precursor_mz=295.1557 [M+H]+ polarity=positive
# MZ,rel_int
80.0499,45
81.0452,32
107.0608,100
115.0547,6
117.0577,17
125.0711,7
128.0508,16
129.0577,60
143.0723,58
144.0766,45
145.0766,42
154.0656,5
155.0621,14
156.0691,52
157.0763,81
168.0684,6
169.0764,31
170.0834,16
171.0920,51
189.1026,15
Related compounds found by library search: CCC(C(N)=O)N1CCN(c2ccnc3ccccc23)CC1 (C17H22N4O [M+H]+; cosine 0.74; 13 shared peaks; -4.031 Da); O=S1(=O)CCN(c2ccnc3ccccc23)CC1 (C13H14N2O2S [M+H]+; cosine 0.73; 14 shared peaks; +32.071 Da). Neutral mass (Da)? 294.1481. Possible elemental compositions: C17H18N4O (+1.2 ppm), C17H26S2 (+2.8 ppm), C15H23N2O2P (-4.4 ppm), C16H23ClN2O (-5.0 ppm), C10H23N4O4P (+9.3 ppm); 20 CHNOPSFCl formulas within 10 ppm. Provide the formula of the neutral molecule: C17H18N4O. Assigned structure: c1ccc2c(N3CCOC(Cn4cccn4)C3)ccnc2c1. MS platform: Bruker timsTOF Pro 2. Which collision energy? 60 eV. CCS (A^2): 166.6.
